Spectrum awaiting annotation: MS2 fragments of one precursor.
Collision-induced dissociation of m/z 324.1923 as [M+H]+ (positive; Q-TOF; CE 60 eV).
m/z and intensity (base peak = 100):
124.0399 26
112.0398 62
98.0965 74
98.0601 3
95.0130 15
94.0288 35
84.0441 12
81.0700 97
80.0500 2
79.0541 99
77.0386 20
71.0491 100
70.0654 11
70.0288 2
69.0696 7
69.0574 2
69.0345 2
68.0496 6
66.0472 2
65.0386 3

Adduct [M+H]+ -> M = 324.1923 - 1.0073 = 323.1850 Da
24 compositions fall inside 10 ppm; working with C16H25N3O4 (+1.6 ppm; RDBE 6).
The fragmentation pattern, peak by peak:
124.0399 C6H6NO2+, loss of C10H20N2O2
112.0398 C5H6NO2+, loss of C11H20N2O2
98.0965 C6H12N+, loss of C10H14N2O4
95.0130 C5H3O2+, loss of C11H23N3O2
94.0288 C5H4NO+, loss of C11H22N2O3
81.0700 C6H9+, loss of C10H17N3O4
79.0541 C6H7+, loss of C10H19N3O4
77.0386 C6H5+, loss of C10H21N3O4
71.0491 C4H7O+, loss of C12H19N3O3
Fragmentation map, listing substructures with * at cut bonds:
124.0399 *CNC(=O)C1CC1C(*)=O
112.0398 *C(=O)C1CC1C(N)=O
95.0130 *C(=O)C1CC1C(*)=O
81.0700 *CCC1(C*)CC1
Our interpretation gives rac-(1R,2S)-N1-[2-(1-{[(oxolan-2-yl)formamido]methyl}cyclopropyl)ethyl]cyclopropane-1,2-dicarboxamide (C16H25N3O4): NC(=O)C1CC1C(=O)NCCC1(CNC(=O)C2CCCO2)CC1
